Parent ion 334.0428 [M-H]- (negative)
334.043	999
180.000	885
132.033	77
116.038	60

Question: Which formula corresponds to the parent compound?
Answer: C15H14ClN3O2S
Question: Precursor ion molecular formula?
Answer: C15H13ClN3O2S-
Question: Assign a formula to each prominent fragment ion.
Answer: 116.038 C7H4N2-
Question: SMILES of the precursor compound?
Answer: CCN(c1ccccc1Cl)S(=O)(=O)c1c[nH]c2ncccc12
Question: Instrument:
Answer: Bruker timsTOF Pro 2
Question: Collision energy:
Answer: 20 eV
Question: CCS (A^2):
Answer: 168.1
